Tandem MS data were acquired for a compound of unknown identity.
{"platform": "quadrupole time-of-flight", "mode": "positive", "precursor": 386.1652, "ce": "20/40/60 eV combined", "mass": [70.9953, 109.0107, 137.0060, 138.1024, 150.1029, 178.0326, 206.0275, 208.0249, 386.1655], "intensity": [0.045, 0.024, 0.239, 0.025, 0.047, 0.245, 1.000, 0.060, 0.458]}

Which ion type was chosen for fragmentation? [M+H]+. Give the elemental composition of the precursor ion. C19H24N5O2S+. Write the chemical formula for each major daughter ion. 206.0275 C10H8NO2S+; 178.0326 C9H8NOS+; 150.1029 C8H12N3+. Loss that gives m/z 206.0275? C9H16N4. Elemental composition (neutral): C19H23N5O2S. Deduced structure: Cc1ccc(-c2nc(C)c(C(=O)N(C)Cc3nnc4n3CCCCC4)s2)o1.
